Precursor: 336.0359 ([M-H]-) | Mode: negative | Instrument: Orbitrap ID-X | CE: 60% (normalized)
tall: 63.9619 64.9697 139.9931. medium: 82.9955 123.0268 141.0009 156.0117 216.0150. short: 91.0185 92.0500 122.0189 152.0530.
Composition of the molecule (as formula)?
C15H15NO4S2
Give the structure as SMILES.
O=C(O)c1ccc(S(=O)(=O)N2CCCC2c2ccsc2)cc1
